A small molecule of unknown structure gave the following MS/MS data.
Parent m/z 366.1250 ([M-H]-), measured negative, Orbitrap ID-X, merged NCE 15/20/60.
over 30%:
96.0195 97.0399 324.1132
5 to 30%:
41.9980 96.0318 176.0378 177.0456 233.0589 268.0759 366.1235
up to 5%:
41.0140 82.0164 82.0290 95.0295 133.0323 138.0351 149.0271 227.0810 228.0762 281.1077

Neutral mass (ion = [M-H]-): 366.1250 + 1.0073 = 367.1323 Da.
Of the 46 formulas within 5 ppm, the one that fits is C20H18FN3O3 (-2.6 ppm, RDBE 13).
Which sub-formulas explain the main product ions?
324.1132 C18H15FN3O2-, loss of C2H2O
233.0589 C16H9O2-, loss of C4H8FN3O
97.0399 C4H5N2O-, loss of C16H12FNO2
96.0318 C4H4N2O-, loss of C16H13FNO2
41.9980 CNO-, loss of C19H17FN2O2; cyanate
Confirmed: c1ccccc1CC(NC(=O)c1cccc(F)c1)C(=O)Nc1cc(C)on1 (C20H18FN3O3).
